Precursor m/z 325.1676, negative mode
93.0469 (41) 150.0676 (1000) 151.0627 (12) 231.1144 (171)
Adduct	[M-H]-
Candidate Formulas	C11H22N10S (-0.3 ppm), C18H22N4O2 (+1.8 ppm), C10H27ClN8S (-5.9 ppm), C17H26O6 (+5.9 ppm); 32 CHNOPSFCl formulas within 10 ppm
Formula	C18H22N4O2
Smiles	Cc1cc(C)cc(C(C)NC(=O)NCC(=O)Nc2cccnc2)c1
Instrument	Bruker timsTOF Pro 2
Collision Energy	20 eV
Ccs	183.8
